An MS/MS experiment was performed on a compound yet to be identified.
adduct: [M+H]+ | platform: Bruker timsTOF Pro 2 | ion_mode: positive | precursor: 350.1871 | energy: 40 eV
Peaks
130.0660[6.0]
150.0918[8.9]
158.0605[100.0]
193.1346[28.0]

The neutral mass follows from [M+H]+ as 350.1871 - 1.0073 = 349.1798 Da.
With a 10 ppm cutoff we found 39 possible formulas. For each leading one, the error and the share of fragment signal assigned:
C14H23N9S +0.3 ppm, 100%
C21H23N3O2 +2.3 ppm, 100%
C16H24ClN7 +4.7 ppm, 100%
C17H19N9 +10.0 ppm, 100%
Equal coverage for C21H23N3O2 and C17H19N9 in the MS/MS; the formula we report is C21H23N3O2 (+2.3 ppm, RDBE 12).
Which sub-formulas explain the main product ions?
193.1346 C11H17N2O+, loss of C10H7NO
158.0605 C10H8NO+, loss of C11H16N2O
150.0918 C9H12NO+, loss of C12H12N2O
130.0660 C9H8N+, loss of C12H16N2O2; indolylmethyl (quinolinium)
Our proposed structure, c12ccccc1c(C(=O)N1CCN(c3ccccc3OC)CC1)c(C)[nH]2, matches the formula C21H23N3O2.
